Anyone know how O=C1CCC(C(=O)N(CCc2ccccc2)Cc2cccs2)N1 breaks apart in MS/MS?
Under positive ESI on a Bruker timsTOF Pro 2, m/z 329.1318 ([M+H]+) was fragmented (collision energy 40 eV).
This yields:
'79.0525','9'
'97.0111','100'
'105.0699','18'
'105.0722','8'
'135.1042','6'
